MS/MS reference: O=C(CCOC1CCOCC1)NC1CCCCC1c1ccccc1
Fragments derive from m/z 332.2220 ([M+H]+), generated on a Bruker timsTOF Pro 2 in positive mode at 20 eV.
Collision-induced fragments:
+++ (> 30 %): 332.2225 [C20H30NO3+]; 260.1649 [C16H22NO2+]; 248.1650 [C15H22NO2+]
++ (5–30 %): 230.1540 [C15H20NO+]; 176.1439 [C12H18N+]; 159.1175 [C12H15+]; 102.0554 [C4H8NO2+]; 91.0545 [C7H7+]; 90.0554 [C3H8NO2+]
+ (≤ 5 %): 85.0652 [C5H9O+]; 81.0703 [C6H9+]
Collision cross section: 183.2
